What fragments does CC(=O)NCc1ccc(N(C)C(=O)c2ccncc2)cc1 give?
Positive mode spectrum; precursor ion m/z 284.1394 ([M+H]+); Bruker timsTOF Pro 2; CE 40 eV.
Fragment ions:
78.0340 / 14 C5H4N+
106.0296 / 19 C6H4NO+
119.0612 / 100 C7H7N2+
